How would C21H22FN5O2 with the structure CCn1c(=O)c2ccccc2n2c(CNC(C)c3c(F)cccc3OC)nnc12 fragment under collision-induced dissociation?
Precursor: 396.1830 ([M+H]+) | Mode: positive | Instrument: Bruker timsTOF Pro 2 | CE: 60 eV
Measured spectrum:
199.063  23
187.062  69
153.072  100 (C9H10FO+)
145.042  13
144.046  25
138.048  37
103.055  87
77.040  20
